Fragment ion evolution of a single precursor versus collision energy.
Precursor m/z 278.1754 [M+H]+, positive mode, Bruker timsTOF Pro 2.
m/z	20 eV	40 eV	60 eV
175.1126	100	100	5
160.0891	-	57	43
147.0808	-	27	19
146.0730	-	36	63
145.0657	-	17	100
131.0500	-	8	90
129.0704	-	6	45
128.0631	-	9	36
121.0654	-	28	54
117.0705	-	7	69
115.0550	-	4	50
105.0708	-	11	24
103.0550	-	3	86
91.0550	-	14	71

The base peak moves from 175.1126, C12H15O+, at the lowest energy to 145.0657, C10H9O+, at the highest.
1. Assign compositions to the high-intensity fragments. 175.1126 C12H15O+, 160.0891 C11H12O+, 147.0808 C10H11O+, 146.0730 C10H10O+, 145.0657 C10H9O+, 131.0500 C9H7O+, 129.0704 C10H9+, 128.0631 C10H8+
2. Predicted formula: C16H23NO3
3. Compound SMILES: C(C)OCC(=O)NCC1CCCc2cc(OC)ccc21
